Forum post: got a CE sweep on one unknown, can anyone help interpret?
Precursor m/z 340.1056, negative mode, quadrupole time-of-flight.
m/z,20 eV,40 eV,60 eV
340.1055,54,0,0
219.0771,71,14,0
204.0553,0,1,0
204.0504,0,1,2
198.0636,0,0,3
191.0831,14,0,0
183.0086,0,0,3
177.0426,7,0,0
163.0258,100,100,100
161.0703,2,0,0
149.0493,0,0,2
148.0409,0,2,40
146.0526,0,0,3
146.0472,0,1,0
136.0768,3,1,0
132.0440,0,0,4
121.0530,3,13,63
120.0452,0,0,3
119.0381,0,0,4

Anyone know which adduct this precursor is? [M-H]-. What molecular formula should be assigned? C16H15N5O4. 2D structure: COc1ccc(C)cc1NC(=O)Cn1c(-c2cnccn2)noc1=O. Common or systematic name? N-(2-methoxy-5-methylphenyl)-2-[5-oxo-3-(pyrazin-2-yl)-4,5-dihydro-1,2,4-oxadiazol-4-yl]acetamide.
